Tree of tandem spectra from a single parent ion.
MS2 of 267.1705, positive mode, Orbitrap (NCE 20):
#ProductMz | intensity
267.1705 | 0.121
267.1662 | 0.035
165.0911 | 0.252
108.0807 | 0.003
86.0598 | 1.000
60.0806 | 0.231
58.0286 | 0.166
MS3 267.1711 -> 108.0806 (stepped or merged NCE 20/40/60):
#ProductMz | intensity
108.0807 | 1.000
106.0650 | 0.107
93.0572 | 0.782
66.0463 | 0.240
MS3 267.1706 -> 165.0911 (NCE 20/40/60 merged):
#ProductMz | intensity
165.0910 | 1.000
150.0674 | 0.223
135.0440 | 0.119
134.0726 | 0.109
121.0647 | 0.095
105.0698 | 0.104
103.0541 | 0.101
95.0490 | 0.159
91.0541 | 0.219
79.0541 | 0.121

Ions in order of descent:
C14H23N2O3+ -(C4H10N2O)-> C10H13O2+
Question: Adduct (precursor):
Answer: [M+H]+
Question: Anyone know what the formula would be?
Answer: C14H22N2O3
Question: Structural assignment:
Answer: CCN(C)C(=O)NCCc1ccc(OC)c(OC)c1
